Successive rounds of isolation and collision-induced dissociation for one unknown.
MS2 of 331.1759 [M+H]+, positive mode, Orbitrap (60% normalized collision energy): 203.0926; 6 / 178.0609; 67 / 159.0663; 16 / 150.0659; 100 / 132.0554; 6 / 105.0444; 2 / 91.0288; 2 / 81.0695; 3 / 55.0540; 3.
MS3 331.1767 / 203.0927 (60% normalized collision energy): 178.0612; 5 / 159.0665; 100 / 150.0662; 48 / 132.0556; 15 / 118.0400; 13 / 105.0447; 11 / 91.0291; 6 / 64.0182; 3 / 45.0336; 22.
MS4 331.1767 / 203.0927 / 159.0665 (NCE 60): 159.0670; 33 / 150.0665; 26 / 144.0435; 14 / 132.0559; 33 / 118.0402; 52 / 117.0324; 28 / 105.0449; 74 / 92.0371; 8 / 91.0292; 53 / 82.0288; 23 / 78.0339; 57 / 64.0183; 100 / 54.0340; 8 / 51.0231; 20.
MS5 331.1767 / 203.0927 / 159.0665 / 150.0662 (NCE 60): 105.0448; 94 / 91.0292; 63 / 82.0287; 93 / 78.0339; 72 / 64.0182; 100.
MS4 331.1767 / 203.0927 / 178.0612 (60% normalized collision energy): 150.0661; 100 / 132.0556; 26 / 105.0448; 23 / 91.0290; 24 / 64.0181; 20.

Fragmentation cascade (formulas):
C17H23N4O3+, minus C7H12O2 gives C10H11N4O+, minus C2H4O gives C8H7N4+
{"formula": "C17H22N4O3", "smiles": "O1CCC2(CC1)COCCN(C(=O)c1ccnc3c1ncn3C)C2"}
